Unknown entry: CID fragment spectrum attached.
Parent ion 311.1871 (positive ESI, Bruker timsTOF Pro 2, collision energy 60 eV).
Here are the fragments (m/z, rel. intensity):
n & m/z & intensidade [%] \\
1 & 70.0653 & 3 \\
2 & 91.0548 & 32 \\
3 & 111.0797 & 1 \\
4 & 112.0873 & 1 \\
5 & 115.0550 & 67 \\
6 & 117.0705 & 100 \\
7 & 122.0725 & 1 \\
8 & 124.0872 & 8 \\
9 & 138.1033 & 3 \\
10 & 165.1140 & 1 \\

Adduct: [M+H]+
Formula: C18H22N4O
Groups: amide; benzene ring
Smiles: CC(C)c1nnc2n1CCN(C(=O)C1CCc3ccccc31)C2
Name: 7-(2,3-dihydro-1H-indene-1-carbonyl)-3-(propan-2-yl)-5H,6H,7H,8H-[1,2,4]triazolo[4,3-a]pyrazine
